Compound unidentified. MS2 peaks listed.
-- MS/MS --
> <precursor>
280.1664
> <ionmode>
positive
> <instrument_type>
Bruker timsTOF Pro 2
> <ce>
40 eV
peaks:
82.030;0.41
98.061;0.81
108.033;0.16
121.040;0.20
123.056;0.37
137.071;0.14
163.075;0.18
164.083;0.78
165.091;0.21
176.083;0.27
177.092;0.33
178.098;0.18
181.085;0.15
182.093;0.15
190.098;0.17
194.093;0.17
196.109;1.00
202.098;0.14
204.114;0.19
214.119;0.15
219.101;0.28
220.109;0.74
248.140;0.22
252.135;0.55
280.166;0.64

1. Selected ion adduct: [M+H]+
2. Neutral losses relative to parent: C2H4 (ethylene) to 252.135
3. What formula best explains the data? C14H21N3O3
4. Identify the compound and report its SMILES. COCc1nc(OC)cc(N2CCOC3(CCC3)C2)n1
5. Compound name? 8-[6-methoxy-2-(methoxymethyl)pyrimidin-4-yl]-5-oxa-8-azaspiro[3.5]nonane
